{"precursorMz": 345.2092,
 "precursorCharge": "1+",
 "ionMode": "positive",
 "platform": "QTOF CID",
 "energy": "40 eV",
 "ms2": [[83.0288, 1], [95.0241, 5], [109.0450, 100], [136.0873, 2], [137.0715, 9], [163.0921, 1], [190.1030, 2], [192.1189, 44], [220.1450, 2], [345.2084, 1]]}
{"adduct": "[M+H]+", "neutral_mass": "344.2012", "formula": "C19H25FN4O", "smiles": "CC(C)n1ccc(C(=O)NC2CCN(Cc3ccccc3F)CC2)n1"}
